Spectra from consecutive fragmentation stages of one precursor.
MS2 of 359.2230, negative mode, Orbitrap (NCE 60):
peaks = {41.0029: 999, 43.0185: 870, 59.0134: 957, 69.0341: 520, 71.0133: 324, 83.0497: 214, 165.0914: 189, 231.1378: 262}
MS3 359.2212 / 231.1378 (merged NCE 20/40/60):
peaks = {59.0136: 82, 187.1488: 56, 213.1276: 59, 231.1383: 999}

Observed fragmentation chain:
C22H31O4-, minus C7H12O2 gives C15H19O2-
1. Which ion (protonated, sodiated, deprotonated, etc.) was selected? [M-H]-
2. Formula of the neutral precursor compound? C22H32O4
3. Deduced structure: CC#CCC(C)C(O)C=CC1C(O)CC2CC(=CCCCC(=O)O)CC21
4. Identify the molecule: Iloprost
